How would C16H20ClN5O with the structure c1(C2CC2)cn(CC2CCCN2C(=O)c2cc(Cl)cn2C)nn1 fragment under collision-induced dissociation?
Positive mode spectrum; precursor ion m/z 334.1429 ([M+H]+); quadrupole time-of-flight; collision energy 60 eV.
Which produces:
strong (>30%): 142.006 [C6H5ClNO+]
medium (5-30%): 114.011 [C5H5ClN+] 87.000 78.035 [C5H4N+] 128.027
weak (<5%): 225.080 [C11H14ClN2O+] 84.082 [C5H10N+]
CCS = 176.3
